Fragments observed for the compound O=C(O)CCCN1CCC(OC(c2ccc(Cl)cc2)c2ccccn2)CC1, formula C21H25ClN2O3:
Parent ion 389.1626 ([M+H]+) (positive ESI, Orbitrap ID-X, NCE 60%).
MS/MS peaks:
(202.0418 13) C12H9ClN+
(170.1176 3) C9H16NO2+
(167.0729 100) C12H9N+
(124.1121 5) C8H14N+
(87.0440 12) C4H7O2+
(84.0807 4) C5H10N+
(43.0179 3) C2H3O+
